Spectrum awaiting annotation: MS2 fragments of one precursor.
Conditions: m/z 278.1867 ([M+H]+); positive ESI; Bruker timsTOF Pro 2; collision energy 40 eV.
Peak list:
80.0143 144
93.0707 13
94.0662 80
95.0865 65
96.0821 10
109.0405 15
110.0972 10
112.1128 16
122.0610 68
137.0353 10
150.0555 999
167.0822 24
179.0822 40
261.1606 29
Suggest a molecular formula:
C15H23N3O2
Top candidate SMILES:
c12c(noc1C(=O)N1CCC(C(C)N)CC1)CCCC2
What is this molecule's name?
1-[1-(4,5,6,7-tetrahydro-2,1-benzoxazole-3-carbonyl)piperidin-4-yl]ethan-1-amine
